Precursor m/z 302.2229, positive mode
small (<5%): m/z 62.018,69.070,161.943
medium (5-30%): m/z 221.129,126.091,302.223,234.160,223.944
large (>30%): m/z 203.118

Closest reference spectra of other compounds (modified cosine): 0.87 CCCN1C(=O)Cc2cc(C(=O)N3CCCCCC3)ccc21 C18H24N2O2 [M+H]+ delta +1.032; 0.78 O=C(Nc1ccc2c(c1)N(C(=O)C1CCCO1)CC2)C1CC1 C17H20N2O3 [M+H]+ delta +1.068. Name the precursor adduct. [M+H]+. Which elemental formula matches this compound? C18H27N3O. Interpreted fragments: 234.160 C13H20N3O+, 203.118 C12H15N2O+, 126.091 C7H12NO+. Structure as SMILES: CN(C(=O)N1CCC(Cc2cccnc2)CC1)C1CCCC1. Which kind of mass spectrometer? Orbitrap ID-X. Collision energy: NCE 20.
